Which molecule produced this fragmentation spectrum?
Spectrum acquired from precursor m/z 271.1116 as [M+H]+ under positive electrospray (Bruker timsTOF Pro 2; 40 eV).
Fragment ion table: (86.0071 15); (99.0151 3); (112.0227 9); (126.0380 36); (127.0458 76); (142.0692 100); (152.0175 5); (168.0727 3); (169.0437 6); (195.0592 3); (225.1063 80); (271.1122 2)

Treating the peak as [M+H]+ leaves a neutral of 271.1116 - 1.0073 = 270.1043 Da.
Accurate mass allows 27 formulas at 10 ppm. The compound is C12H18N2O3S (+1.9 ppm, 5 rings plus double bonds).
Given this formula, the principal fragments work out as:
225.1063 C11H17N2OS+, loss of formic acid (or H2O + CO) (CH2O2)
142.0692 C7H12NS+, loss of C5H7NO3
127.0458 C6H9NS+, loss of C6H10NO3
126.0380 C6H8NS+, loss of C6H11NO3
86.0071 C3H4NS+, loss of C9H15NO3
Fragments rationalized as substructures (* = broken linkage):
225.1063 *C(CC)NC(=O)c1scnc1C(C)(C)C
142.0692 *c1scnc1C(C)(C)C
86.0071 *c1ncsc1*
Pretty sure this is CCC(NC(=O)c1scnc1C(C)(C)C)C(=O)O - formula checks out as C12H18N2O3S.
Some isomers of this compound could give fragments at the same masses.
